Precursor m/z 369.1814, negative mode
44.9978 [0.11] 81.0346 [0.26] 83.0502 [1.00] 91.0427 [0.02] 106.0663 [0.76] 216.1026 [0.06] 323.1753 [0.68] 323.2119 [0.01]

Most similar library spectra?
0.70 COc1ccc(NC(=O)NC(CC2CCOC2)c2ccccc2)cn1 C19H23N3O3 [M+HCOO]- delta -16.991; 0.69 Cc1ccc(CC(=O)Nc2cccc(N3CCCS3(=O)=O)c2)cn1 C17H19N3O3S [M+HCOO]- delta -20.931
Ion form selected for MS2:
[M+HCOO]-
Exact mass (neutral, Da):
324.1838
Formulas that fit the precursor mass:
C20H24N2O2 (-1.8 ppm), C12H26ClFN6O (-2.7 ppm), C13H21FN8O (+3.0 ppm), C14H30Cl2N4 (-4.8 ppm); 14 CHNOPSFCl formulas within 5 ppm
Which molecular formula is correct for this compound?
C20H24N2O2
Molecular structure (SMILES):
N(C(=O)CCCCC(=O)Nc1cccc(C)c1)c1cccc(C)c1
Which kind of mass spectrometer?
Orbitrap ID-X, MSn scans merged into one pseudo-MS2
CE:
stepped or merged NCE 15/20/40/60
